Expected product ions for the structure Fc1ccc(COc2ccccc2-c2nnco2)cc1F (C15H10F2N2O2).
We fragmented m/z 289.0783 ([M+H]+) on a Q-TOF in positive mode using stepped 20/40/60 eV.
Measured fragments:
101.020/0.09; 107.030/0.05; 127.036/1.00 = C7H5F2+
CCS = 157.0
